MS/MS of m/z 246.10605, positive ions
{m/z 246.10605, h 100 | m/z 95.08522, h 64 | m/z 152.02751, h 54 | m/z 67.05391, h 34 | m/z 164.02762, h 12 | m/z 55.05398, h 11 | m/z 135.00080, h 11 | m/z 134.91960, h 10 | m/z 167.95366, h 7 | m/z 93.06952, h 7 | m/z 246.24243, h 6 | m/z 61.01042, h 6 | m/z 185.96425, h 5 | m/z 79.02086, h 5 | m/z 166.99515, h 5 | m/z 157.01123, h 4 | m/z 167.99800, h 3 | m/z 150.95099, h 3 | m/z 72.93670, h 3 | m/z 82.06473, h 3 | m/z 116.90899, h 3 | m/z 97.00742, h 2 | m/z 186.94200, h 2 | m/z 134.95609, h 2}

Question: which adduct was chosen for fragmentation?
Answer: [M+H-H2O]+
Question: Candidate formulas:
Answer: C7H16F3N3O4 (+0.2 ppm), C13H17N3OS (+0.4 ppm), C12H19ClFNO2 (+1.9 ppm), C10H15F2N3O3 (+4.5 ppm), C8H12F3N7 (-4.9 ppm); 7 CHNOPSFCl formulas within 5 ppm
Question: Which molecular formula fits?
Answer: C13H17N3OS
Question: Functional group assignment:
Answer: alcohol, thiophene, pyrimidine
Question: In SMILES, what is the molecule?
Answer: OC1(CNc2ncnc3sccc23)CCCCC1
Question: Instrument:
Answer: Orbitrap ID-X
Question: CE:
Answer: stepped or merged NCE 20/45/60
